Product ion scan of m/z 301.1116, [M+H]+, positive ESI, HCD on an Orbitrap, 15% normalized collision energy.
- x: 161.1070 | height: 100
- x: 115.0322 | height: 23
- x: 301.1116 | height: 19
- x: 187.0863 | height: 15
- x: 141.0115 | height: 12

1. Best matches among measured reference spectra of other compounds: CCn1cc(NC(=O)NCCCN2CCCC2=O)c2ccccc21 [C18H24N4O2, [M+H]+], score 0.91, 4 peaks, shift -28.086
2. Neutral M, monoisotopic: 300.1045
3. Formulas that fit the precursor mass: C15H16N4OS (-0.5 ppm), C15H22ClO2P (-0.9 ppm), C12H14F2N4O3 (+3.1 ppm), C12H22F2O2S2 (+4.6 ppm); 20 CHNOPSFCl formulas within 5 ppm
4. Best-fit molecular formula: C15H16N4OS
5. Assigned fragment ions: 187.0863 C11H11N2O+; 161.1070 C10H13N2+; 141.0115 C5H5N2OS+; 115.0322 C4H7N2S+
6. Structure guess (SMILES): CCn1cc(NC(=O)Nc2nc(C)cs2)c2ccccc21
